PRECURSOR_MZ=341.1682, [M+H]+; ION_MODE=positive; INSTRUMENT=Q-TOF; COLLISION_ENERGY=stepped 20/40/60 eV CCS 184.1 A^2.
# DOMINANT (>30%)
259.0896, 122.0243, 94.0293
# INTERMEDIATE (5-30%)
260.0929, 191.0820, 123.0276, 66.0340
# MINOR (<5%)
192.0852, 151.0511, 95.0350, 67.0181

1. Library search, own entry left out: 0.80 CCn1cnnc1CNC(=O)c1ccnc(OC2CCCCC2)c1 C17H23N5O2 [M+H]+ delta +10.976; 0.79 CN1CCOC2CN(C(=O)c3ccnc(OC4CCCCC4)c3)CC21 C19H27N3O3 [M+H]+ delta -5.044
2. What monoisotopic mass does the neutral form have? 340.1598
3. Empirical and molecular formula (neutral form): C17H22F2N2O3
4. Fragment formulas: 259.0896 C11H13F2N2O3+, 191.0820 C10H11N2O2+, 94.0293 C5H4NO+
5. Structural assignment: O=C(c1ccnc(OC2CCCCC2)c1)N1CCC(OC(F)F)C1
6. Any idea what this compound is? 2-(cyclohexyloxy)-4-[(3S)-3-(difluoromethoxy)pyrrolidine-1-carbonyl]pyridine
